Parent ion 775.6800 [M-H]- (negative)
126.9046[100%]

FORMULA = C15H11I4NO4
CLASS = Amino acids, peptides, and analogues
NAME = L-thyroxine
SMILES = NC(Cc1cc(I)c(Oc2cc(I)c(O)c(I)c2)c(I)c1)C(=O)O
REPORTED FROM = Homo sapiens
INSTRUMENT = Orbitrap ID-X
COLLISION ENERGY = NCE 20/30/60 merged
